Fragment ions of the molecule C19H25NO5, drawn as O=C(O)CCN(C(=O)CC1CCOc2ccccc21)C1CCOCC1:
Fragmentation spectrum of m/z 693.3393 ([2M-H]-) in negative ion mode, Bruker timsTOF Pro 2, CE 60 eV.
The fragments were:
mzs = [172.098, 274.145, 147.081, 346.166, 173.061]
intensities = [100, 42, 10, 4, 4]
ann = ["C8H14NO3-", "C16H20NO3-", "C10H11O-", "C19H24NO5-", "C11H9O2-"]
